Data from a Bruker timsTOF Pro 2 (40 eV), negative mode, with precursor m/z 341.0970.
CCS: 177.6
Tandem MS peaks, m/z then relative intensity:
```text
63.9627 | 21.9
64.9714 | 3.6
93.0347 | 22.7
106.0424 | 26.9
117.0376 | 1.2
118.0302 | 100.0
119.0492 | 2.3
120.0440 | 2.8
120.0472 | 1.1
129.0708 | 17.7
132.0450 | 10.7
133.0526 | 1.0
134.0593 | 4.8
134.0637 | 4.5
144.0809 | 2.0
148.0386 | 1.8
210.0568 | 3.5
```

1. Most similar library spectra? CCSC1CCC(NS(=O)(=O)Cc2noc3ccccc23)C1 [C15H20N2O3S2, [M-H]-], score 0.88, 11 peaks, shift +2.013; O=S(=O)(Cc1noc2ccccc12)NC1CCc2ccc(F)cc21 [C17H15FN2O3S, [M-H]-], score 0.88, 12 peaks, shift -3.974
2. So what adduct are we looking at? [M-H]-
3. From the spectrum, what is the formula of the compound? C18H18N2O3S
4. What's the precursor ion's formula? C18H17N2O3S-
5. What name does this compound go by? 1-(1,2-benzoxazol-3-yl)-N-(2-methyl-2,3-dihydro-1H-inden-1-yl)methanesulfonamide
6. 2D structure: CC1Cc2ccccc2C1NS(=O)(=O)Cc1noc2ccccc12
